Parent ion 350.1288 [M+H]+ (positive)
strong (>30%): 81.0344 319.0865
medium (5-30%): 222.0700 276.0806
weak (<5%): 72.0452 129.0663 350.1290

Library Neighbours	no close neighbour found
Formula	C15H19N5O3S
Neutral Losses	CH5N (methylamine) to 319.0865
Rdbe	9
Groups	amide; imide; urea; thioether; furan
Smiles	CNC(=O)NC(=O)CCSc1nnc(C2CC2)n1Cc1ccco1
Instrument	Bruker timsTOF Pro 2
Collision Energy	20/40/60 eV combined
Ccs	174.3
